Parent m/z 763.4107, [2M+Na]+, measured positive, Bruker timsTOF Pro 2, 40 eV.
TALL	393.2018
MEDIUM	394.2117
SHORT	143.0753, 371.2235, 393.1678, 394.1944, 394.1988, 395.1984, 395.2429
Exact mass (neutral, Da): 370.2117. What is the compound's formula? C19H26N6O2.
